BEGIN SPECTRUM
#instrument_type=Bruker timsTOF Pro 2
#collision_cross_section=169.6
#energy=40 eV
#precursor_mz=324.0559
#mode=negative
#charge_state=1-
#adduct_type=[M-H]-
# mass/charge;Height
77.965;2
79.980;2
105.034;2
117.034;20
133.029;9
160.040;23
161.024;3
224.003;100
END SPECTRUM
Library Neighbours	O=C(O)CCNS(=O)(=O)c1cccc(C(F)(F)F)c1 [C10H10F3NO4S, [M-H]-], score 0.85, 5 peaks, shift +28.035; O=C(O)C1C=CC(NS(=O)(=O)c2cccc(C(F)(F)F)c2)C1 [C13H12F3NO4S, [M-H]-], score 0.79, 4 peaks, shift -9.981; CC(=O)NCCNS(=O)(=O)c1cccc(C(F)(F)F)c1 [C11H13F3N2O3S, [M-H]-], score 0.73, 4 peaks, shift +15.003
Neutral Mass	325.0620
Candidate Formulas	C12H9F2N5O4 (+2.8 ppm), C14H15NO6S (+3.6 ppm), C17H12ClN3O2 (+4.2 ppm), C9H19ClF3N3S2 (-9.0 ppm); 79 CHNOPSFCl formulas within 10 ppm
Formula	C14H15NO6S
Smiles	CC(C)(CC(=O)O)NS(=O)(=O)c1ccc2oc(=O)ccc2c1
